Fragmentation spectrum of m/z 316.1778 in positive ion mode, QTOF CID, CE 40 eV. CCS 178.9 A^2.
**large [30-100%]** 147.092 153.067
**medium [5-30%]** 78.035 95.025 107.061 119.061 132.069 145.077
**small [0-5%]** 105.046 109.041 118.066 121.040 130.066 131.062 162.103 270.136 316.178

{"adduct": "[M+H]+", "formula": "C16H21N5O2", "rdbe": "9", "groups": "amide; methoxy; pyridine; pyrrolidine; pyrazole", "smiles": "COCCn1ccc(C(=O)NC2CCN(c3ccccn3)C2)n1"}
